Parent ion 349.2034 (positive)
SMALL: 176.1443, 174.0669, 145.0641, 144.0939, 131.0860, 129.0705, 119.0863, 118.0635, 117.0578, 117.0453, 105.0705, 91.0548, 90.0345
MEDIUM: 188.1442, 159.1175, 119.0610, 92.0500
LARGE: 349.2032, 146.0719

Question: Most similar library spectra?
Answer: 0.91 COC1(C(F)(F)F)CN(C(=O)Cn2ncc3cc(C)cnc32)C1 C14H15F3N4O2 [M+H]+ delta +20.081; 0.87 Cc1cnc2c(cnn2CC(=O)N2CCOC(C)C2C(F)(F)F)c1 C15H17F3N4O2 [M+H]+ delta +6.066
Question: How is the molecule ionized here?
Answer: [M+H]+
Question: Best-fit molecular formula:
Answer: C21H24N4O
Question: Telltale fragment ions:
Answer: 91.0548 = benzyl/tropylium
Question: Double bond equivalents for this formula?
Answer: 12
Question: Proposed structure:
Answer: C(=O)(Cn1ncc2cc(C)cnc21)N1CCC(c2cc(C)cc(C)c2)C1
Question: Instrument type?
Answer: Bruker timsTOF Pro 2
Question: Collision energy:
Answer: 20/40/60 eV combined
